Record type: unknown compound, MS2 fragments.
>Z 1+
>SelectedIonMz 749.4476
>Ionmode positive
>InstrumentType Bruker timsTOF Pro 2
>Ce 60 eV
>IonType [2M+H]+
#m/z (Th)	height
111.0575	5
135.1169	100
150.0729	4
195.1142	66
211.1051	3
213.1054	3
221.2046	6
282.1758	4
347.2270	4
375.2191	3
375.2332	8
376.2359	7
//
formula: C21H30N2O4
groups: carboxylic acid, amide, piperazine
smiles: O=C(N1CCN(C(=O)C2(C(=O)O)CCC2)CC1)C12CC3CC(CC(C3)C1)C2
name: 1-[4-(adamantane-1-carbonyl)piperazine-1-carbonyl]cyclobutane-1-carboxylic acid
